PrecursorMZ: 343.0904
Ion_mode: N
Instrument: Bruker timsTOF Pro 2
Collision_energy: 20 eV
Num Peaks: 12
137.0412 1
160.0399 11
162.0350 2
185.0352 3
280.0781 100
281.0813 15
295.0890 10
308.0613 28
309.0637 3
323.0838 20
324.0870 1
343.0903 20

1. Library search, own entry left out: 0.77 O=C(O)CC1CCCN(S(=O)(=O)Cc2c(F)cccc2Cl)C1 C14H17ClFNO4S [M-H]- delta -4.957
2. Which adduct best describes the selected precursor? [M-H]-
3. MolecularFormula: C18H14F2N2O3
4. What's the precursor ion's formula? C18H13F2N2O3-
5. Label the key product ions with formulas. 323.0838 C18H12FN2O3-, 308.0613 C17H9FN2O3-, 295.0890 C17H12FN2O2-, 280.0781 C17H11FNO2-, 160.0399 C9H6NO2-
6. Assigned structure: O=C1c2cc(C(=O)NC(C)c3ccc(F)cc3F)ccc2C(=O)N1C
